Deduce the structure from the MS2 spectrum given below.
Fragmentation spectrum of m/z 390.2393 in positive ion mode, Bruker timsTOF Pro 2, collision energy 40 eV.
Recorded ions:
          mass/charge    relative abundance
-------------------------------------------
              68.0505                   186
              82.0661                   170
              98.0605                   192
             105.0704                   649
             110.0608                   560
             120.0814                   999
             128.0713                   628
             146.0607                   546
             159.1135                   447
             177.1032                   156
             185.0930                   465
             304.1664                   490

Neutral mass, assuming [M+H]+: 390.2393 - 1.0073 = 389.2320 Da.
Exam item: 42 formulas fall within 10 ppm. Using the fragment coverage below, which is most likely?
C21H31N3O4 +1.5 ppm, 85%
C15H32N7O3P +4.1 ppm, 84%
C17H27N9O2 +8.4 ppm, 85%
Coverage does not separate C21H31N3O4 from C17H27N9O2; the formula is C21H31N3O4 (+1.5 ppm, RDBE 8).
How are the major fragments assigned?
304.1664 C16H22N3O3+, loss of C5H10O
185.0930 C8H13N2O3+, loss of C13H19NO
159.1135 C7H15N2O2+, loss of C14H17NO2
146.0607 C9H8NO+, loss of C12H24N2O3
128.0713 C6H10NO2+, loss of C15H22N2O2
120.0814 C8H10N+, loss of C13H22N2O4
110.0608 C6H8NO+, loss of C15H24N2O3
105.0704 C8H9+, loss of C13H23N3O4
98.0605 C5H8NO+, loss of C16H24N2O3
Annotation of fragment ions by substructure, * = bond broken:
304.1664 *Cc1cccc(CNC(=O)N2CC(O)C(CC(=O)NC)C2)c1
185.0930 *C(=O)N1CC(O)C(CC(=O)NC)C1
159.1135 *N1CC(O)C(CC(=O)NC)C1
146.0607 *Cc1cccc(CNC(*)=O)c1
It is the C21H31N3O4 compound drawn as CNC(=O)CC1CN(C(=O)NCc2cccc(COC3CCCC3)c2)CC1O.
